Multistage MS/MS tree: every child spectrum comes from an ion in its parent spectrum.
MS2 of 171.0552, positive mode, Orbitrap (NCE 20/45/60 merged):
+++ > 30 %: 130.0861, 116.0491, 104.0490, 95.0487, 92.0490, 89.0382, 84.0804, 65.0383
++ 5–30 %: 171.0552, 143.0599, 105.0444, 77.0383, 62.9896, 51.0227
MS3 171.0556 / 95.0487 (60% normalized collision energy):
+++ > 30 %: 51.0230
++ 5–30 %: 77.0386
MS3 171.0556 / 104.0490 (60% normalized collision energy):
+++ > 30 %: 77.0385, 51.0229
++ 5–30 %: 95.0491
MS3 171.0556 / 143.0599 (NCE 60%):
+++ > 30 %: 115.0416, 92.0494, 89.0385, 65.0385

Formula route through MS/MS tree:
C10H7N2O+, minus CO gives C9H7N2+
1. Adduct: [M+H-H2O]+
2. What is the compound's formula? C10H8N2O2
3. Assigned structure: O=C(O)c1cn(-c2ccccc2)cn1
